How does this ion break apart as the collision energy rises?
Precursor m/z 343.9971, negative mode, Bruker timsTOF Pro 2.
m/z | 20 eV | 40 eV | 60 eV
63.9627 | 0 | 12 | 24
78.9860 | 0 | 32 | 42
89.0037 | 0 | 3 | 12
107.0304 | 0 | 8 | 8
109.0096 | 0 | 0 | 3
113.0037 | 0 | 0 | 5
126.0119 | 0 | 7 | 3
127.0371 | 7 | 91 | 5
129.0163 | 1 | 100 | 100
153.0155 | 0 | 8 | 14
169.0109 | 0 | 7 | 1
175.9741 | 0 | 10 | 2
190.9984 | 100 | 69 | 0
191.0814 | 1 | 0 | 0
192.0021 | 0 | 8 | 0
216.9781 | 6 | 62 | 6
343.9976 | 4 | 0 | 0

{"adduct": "[M-H]-", "fragments": "216.9781 C8H3F2O3S-, 190.9984 C7H5F2O2S-, 78.9860 CH3O2S-, 63.9627 O2S-", "formula": "C14H10ClF2NO3S", "name": "N-(3-chlorophenyl)-2-(3,4-difluorobenzenesulfonyl)acetamide", "smiles": "O=C(CS(=O)(=O)c1ccc(F)c(F)c1)Nc1cccc(Cl)c1"}
